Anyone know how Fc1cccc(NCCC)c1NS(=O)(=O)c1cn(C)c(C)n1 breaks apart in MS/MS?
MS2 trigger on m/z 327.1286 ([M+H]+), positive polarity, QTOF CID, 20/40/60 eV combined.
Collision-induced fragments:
- Abundant (>30%): 139.0673 [C7H8FN2+]; 167.0987 [C9H12FN2+]; 168.1064
- Less abundant (5-30%): 92.0496 [C6H6N+]; 112.0560 [C6H7FN+]; 125.0515 [C6H6FN2+]; 137.0516 [C7H6FN2+]; 327.1294 [C14H20FN4O2S+]
- Low abundance (<5%): 98.0404; 111.0482; 126.0588; 135.0495; 143.0277 [C5H7N2OS+]; 150.0718 [C9H9FN+]; 161.0387
Ion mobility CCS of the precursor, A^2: 171.6
